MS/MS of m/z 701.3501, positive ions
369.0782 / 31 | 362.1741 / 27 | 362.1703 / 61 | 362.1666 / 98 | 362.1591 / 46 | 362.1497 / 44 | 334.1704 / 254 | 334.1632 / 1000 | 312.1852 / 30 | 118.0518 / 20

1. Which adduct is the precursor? [2M+Na]+
2. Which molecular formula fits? C17H21N7O
3. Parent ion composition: C34H42N14NaO2+
4. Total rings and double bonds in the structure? 11
5. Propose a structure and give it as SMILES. c1(-c2nnn(C(C)C(=O)Nc3c(C)nn(C)c3C)n2)ccc(C)cc1
6. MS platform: Bruker timsTOF Pro 2
7. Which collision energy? 40 eV
8. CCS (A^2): 269.6
